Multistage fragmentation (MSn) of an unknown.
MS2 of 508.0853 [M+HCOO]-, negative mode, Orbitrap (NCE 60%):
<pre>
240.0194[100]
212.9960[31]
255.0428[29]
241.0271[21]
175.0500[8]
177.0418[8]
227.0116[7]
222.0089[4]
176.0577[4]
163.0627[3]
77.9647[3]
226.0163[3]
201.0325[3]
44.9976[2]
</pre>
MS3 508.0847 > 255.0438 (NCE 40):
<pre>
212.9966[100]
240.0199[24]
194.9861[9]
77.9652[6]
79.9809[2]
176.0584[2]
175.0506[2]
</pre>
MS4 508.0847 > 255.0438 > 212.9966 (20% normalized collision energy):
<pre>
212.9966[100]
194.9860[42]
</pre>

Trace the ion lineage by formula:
C21H22N3O8S2- -(C11H11NO4S)-> C10H11N2O4S- -(C3H6)-> C7H5N2O4S-
Question: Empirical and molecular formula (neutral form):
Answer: C20H21N3O6S2
Question: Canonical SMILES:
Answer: COc1ccc(N2C(=O)CCS2(=O)=O)cc1S(=O)(=O)NCCc1c[nH]c2ccccc12
